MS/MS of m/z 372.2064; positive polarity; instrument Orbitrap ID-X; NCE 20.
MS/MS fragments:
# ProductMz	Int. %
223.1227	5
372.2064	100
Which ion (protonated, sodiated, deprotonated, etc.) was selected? [M+H]+. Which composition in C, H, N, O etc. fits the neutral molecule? C24H25N3O. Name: {[2-(4-ETHYLPHENYL)IMIDAZO[1,2-A]PYRIDIN-3-YL]METHYL}[(4-METHOXYPHENYL)METHYL]AMINE. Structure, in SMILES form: CCc1ccc(-c2nc3ccccn3c2CNCc2ccc(OC)cc2)cc1.
